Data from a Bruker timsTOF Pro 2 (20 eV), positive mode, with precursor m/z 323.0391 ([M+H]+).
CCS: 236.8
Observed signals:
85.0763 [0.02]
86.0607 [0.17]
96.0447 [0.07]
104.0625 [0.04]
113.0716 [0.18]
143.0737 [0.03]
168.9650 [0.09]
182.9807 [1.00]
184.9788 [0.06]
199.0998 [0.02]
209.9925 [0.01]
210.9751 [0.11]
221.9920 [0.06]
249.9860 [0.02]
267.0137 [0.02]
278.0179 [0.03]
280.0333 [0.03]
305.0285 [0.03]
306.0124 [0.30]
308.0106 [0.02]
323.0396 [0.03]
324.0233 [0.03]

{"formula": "C14H15BrN2O2", "smiles": "CCc1oncc1NC(=O)CCc1ccccc1Br", "name": "3-(2-bromophenyl)-N-(5-ethyl-1,2-oxazol-4-yl)propanamide"}
